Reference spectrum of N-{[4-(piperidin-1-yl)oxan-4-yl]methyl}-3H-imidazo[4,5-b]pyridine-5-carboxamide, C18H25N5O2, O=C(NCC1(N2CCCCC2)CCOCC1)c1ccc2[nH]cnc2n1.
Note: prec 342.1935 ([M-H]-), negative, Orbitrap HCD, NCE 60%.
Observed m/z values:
#,m/z,int
1,66.009,30
2,92.025,20
3,117.033,164
4,118.041,999
5,133.028,20
6,173.047,50
7,174.054,20
8,342.194,22
